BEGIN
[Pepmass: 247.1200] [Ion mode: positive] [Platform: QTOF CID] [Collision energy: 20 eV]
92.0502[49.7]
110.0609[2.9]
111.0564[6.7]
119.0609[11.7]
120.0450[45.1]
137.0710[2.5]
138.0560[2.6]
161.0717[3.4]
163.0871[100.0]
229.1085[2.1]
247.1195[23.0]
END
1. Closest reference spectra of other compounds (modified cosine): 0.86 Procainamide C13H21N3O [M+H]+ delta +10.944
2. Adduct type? [M+H]+
3. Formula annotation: C12H14N4O2
4. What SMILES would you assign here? Cc1cccc(C(=O)NC(C)c2nc(C)no2)n1
